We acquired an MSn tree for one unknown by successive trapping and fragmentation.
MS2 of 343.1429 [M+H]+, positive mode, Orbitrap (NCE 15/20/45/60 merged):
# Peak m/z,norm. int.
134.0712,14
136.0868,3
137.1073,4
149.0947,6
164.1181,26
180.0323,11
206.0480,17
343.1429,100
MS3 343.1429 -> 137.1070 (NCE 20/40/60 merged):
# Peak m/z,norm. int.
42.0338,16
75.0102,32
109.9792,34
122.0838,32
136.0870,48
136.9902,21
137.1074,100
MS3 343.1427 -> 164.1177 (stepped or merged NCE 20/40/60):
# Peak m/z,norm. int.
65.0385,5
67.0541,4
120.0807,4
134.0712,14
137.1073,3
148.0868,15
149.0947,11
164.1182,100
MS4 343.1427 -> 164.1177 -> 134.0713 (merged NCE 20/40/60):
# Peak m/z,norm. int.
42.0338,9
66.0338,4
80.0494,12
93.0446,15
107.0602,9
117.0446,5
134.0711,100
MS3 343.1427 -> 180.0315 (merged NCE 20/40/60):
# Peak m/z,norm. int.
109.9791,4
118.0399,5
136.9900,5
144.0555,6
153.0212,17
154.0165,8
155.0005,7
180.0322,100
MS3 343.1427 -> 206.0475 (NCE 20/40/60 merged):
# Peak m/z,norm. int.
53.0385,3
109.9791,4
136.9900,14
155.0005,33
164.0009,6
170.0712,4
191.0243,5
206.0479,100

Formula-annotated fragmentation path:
C17H20ClN6+ -(C8H6ClN3)-> C9H14N3+ -(C2H6)-> C7H8N3+
C17H20ClN6+ -(C9H13N3)-> C8H7ClN3+
C17H20ClN6+ -(C7H11N3)-> C10H9ClN3+
MolecularFormula: C17H19ClN6. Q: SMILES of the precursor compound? CCc1c(C)ncnc1N1CCN(c2ncc(C#N)cc2Cl)CC1. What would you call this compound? 5-Chloro-6-[4-(5-ethyl-6-methylpyrimidin-4-yl)piperazin-1-yl]pyridine-3-carbonitrile.
